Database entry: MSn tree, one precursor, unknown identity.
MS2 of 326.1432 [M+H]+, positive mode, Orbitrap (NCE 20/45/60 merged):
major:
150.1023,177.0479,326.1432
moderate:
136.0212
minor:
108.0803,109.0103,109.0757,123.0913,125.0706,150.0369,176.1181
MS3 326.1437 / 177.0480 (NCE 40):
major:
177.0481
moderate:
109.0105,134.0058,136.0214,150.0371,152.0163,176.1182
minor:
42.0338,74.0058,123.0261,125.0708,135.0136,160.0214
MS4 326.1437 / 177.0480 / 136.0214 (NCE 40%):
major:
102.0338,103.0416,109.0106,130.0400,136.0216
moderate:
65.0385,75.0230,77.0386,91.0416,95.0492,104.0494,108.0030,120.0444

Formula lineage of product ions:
C17H20N5S+, minus C8H11N3 gives C9H9N2S+, minus C2H3N gives C7H6NS+
1. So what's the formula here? C17H19N5S
2. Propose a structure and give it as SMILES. Cc1cc(C)nc(N2CCN(c3nsc4ccccc34)CC2)n1
3. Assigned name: 3-[4-(4,6-dimethylpyrimidin-2-yl)piperazin-1-yl]-1,2-benzothiazole
